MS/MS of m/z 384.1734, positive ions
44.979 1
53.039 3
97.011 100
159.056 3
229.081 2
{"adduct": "[M+H]+", "neutral_mass": "383.1667", "formula": "C21H25N3O2S", "smiles": "Cc1nc2cc(C(=O)NC(C)C3CCCCO3)ccc2n1Cc1ccsc1", "instrument": "Orbitrap ID-X", "collision_energy": "NCE 60"}
